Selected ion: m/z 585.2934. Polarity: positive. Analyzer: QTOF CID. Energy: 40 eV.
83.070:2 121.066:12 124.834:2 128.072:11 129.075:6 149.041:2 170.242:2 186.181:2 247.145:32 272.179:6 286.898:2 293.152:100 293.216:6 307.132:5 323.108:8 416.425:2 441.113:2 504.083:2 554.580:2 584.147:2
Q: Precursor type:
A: [2M+H]+
Q: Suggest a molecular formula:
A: C15H20N2O4
Q: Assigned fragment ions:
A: 247.145 C14H19N2O2+; 128.072 C6H10NO2+; 121.066 C8H9O+
Q: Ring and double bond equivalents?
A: 7
Q: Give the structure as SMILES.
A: COc1ccccc1CNC(=O)CN1CCCC1C(=O)O
